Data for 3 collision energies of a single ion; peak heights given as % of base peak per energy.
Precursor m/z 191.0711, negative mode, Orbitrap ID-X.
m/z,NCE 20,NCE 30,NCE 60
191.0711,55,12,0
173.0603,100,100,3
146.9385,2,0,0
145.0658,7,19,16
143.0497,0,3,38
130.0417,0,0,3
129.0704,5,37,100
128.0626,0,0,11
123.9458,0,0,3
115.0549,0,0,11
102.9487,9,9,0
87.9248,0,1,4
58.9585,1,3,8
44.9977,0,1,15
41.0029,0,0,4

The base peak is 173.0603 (C11H9O2-) when the collision energy is low and 129.0704 (C10H9-) when it is high.
Which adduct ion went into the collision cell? [M-H]-. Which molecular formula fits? C11H12O3. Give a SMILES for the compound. O=C(O)C1(O)CCc2ccccc2C1.
